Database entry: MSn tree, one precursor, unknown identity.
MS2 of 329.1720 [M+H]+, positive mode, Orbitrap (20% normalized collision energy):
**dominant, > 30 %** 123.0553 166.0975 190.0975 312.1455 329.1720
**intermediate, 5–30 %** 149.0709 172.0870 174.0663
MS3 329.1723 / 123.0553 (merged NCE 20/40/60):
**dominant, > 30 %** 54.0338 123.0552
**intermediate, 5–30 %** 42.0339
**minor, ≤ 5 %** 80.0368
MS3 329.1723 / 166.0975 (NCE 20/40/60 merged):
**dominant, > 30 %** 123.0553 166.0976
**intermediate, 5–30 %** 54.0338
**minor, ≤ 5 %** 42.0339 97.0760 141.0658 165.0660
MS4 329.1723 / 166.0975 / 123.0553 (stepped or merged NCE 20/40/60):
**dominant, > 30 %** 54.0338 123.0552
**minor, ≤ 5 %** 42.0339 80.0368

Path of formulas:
C16H21N6O2+, minus C10H14N4O gives C6H7N2O+
C16H21N6O2+, minus C8H9N3O gives C8H12N3O+, minus C2H5N gives C6H7N2O+
Formula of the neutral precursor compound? C16H20N6O2. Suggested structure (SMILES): Cc1cc(C(=O)N2CCN(c3ncccc3C(N)=O)CC2)n(C)n1.
